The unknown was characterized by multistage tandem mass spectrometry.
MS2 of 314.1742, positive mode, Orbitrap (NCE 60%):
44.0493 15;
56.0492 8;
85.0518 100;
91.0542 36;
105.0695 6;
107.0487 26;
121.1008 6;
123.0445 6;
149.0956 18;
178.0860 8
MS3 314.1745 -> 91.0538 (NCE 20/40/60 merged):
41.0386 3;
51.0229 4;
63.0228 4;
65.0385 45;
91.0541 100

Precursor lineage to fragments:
C19H24NO3+ -(C12H17NO3)-> C7H7+
Which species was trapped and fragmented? [M+H]+. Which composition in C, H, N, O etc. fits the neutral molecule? C19H23NO3. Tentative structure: CC(C)c1ccc(OCC(=O)NCCOc2ccccc2)cc1.
